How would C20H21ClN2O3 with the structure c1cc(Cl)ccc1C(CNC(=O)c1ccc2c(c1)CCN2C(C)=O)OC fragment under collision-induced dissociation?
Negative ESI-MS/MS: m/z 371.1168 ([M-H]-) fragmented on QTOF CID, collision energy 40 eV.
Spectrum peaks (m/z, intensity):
strong (>30%): 150.011 153.011 160.076 339.091
medium (5-30%): 140.003 295.066 296.074 312.080
weak (<5%): 157.077 214.077
